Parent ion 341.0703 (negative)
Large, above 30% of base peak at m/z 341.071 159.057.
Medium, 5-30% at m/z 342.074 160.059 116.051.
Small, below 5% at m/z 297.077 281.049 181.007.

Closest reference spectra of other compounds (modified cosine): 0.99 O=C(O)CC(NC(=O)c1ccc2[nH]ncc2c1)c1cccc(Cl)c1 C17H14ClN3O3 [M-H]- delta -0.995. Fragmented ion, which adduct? [M-H]-. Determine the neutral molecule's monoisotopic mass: 342.0771. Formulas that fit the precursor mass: C18H15ClN2O3 (+1.3 ppm), C7H18Cl2F2N6O3 (-2.8 ppm), C13H16Cl2N6O (+3.8 ppm), C9H18ClF3N2O6 (-8.7 ppm), C15H14F3N2O2P (+9.0 ppm); 103 CHNOPSFCl formulas within 10 ppm. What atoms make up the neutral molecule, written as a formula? C18H15ClN2O3. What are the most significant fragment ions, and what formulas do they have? 281.049 C16H10ClN2O-, 181.007 C9H6ClO2-, 159.057 C9H7N2O-, 116.051 C8H6N-. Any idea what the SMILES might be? O=C(O)CC(NC(=O)c1cccc2[nH]ccc12)c1cccc(Cl)c1. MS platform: Bruker timsTOF Pro 2. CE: 20/40/60 eV combined. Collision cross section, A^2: 187.2.
